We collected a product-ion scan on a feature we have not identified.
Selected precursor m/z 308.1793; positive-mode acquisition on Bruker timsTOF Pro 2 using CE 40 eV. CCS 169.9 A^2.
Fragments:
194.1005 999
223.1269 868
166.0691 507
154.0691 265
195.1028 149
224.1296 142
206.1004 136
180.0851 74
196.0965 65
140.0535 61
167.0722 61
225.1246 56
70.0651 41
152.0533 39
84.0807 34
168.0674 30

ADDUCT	[M+H]+
FORMULA	C16H25N3OS
SMILES	CCC(N)C(=O)N1CCCC(c2nc3c(s2)CCCC3)C1
